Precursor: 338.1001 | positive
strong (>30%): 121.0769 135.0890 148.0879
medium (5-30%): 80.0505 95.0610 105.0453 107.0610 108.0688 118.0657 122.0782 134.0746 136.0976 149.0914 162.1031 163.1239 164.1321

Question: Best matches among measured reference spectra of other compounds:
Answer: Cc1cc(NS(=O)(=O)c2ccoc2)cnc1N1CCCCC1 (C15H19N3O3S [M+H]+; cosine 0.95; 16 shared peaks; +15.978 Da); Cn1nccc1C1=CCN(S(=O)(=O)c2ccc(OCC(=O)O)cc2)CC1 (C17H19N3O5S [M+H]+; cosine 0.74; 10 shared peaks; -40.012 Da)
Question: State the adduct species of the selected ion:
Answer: [M+H]+
Question: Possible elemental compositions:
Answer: C13H20ClNO7 (0.0 ppm), C15H19N3O2S2 (+2.8 ppm), C7H22Cl2N7O2P (-6.4 ppm), C13H21Cl2N3O3 (-9.4 ppm); 82 CHNOPSFCl formulas within 10 ppm
Question: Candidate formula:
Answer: C15H19N3O2S2
Question: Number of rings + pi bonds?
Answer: 8
Question: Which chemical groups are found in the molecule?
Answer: sulfonamide; pyridine; piperidine; thiophene
Question: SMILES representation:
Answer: Cc1cc(NS(=O)(=O)c2ccsc2)cnc1N1CCCCC1
Question: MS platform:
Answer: Bruker timsTOF Pro 2
Question: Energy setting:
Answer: 60 eV
Question: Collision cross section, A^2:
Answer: 181.1
